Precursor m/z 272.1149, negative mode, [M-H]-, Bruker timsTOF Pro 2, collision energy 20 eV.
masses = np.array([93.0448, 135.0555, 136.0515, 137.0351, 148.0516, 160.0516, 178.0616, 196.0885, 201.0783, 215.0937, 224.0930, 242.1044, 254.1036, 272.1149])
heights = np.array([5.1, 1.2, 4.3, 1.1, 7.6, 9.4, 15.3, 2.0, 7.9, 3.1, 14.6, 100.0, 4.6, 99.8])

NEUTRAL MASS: 273.1226
FORMULA: C13H15N5O2
PRECURSOR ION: C13H14N5O2-
FRAGMENTS: 242.1044 C12H12N5O-, 224.0930 C12H10N5-, 178.0616 C8H8N3O2-
SMILES: Cc1nnccc1C(=O)NC1CCOC1c1ccn[nH]1
